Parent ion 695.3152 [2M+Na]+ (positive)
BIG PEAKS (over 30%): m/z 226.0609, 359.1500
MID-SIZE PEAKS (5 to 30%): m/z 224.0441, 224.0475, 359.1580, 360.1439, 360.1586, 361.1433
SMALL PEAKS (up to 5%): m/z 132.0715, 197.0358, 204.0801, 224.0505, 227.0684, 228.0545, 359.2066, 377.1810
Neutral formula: C16H24N4O2S
Fragment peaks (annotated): 197.0358 C6H10N2NaO2S+
Total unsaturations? 7
What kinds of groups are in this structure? sulfonamide; pyridine; imidazole
Proposed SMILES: O=S(=O)(c1cn(C(C)C)cn1)N(C)C(c1cccnc1)C(C)C
Name: N-methyl-N-[2-methyl-1-(pyridin-3-yl)propyl]-1-(propan-2-yl)-1H-imidazole-4-sulfonamide
Instrument: Bruker timsTOF Pro 2
Collision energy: 60 eV
Collision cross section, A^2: 258.4
